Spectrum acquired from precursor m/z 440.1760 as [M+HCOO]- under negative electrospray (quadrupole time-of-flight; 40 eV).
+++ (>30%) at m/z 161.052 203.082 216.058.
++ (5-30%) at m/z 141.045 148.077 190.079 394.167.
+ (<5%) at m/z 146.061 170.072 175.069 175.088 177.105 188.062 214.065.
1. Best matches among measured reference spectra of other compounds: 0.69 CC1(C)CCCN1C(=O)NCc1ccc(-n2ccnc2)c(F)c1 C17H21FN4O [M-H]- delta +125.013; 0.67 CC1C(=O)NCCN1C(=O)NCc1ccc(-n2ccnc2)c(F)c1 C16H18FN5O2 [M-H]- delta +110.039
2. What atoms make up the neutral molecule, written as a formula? C21H22FN5O2
3. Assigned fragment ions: 216.058 C11H7FN3O-, 203.082 C11H11N2O2-, 190.079 C10H9FN3-, 161.052 C9H6FN2-, 141.045 C9H5N2-
4. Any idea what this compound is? 4-{[({[3-fluoro-4-(1H-imidazol-1-yl)phenyl]methyl}carbamoyl)amino]methyl}-N,N-dimethylbenzamide
5. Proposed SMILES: CN(C)C(=O)c1ccc(CNC(=O)NCc2ccc(-n3ccnc3)c(F)c2)cc1
